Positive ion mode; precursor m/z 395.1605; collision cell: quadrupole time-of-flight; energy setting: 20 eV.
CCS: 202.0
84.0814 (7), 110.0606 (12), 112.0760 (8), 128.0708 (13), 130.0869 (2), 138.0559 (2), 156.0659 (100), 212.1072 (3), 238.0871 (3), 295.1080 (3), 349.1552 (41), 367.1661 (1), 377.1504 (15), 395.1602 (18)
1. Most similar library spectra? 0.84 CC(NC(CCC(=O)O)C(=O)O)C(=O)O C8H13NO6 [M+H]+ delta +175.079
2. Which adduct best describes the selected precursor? [M+H]+
3. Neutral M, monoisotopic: 394.1529
4. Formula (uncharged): C22H22N2O5
5. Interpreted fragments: 377.1504 C22H21N2O4+; 349.1552 C21H21N2O3+; 156.0659 C7H10NO3+
6. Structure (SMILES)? O=C(Nc1cccc(-c2ccc3c(c2)CCO3)c1)C(=O)N1CCC(C(=O)O)CC1
7. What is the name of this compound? 1-({[3-(2,3-dihydro-1-benzofuran-5-yl)phenyl]carbamoyl}carbonyl)piperidine-4-carboxylic acid
